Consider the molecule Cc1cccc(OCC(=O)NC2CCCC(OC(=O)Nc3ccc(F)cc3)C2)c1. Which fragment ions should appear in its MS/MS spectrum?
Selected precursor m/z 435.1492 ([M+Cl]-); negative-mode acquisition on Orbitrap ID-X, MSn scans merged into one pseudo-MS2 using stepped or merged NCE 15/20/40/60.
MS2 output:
m/z	intensità
75.009	7
92.027	8
106.042	3
106.066	21
107.050	100
204.139	64
262.144	28
399.172	2
435.149	11
